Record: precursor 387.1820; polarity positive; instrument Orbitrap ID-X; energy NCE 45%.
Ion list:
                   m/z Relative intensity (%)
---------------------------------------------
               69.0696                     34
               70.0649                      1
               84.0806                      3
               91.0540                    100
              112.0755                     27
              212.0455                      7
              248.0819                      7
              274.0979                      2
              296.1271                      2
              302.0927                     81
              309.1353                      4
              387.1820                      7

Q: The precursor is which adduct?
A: [M+H]+
Q: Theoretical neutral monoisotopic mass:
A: 386.1743
Q: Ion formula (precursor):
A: C23H23N4O2+
Q: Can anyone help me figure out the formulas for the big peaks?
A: 302.0927 C18H12N3O2+; 212.0455 C11H6N3O2+; 112.0755 C6H10NO+; 91.0540 C7H7+; 69.0696 C5H9+
Q: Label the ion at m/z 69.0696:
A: C5H9+
Q: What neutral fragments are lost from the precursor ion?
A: C5H11N (piperidine) to 302.0927
Q: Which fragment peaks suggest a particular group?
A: 91.0540 = benzyl/tropylium; 84.0806 = tetrahydropyridinium (piperidine type)
Q: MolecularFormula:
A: C23H22N4O2
Q: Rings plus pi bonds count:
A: 15
Q: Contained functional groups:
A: amide; benzene ring; piperidine; pyrazole
Q: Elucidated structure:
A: O=C(c1ccc2c(c1)n(Cc1ccccc1)c(=O)c1ccnn12)N1CCCCC1
Q: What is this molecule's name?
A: 5-BENZYL-7-(PIPERIDINE-1-CARBONYL)-4H,5H-PYRAZOLO[1,5-A]QUINOXALIN-4-ONE
